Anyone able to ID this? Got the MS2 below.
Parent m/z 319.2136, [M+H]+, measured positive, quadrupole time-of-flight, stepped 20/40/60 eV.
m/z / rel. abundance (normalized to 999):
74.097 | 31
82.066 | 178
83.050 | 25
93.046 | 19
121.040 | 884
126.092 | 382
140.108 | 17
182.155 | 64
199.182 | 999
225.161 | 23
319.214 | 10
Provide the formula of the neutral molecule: C17H26N4O2. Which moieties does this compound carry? amide, urea, pyridine, piperidine. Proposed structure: CC(C)N(C)C(=O)CC1CCN(C(=O)Nc2ccncc2)CC1. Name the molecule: 4-{[methyl(propan-2-yl)carbamoyl]methyl}-N-(pyridin-4-yl)piperidine-1-carboxamide.
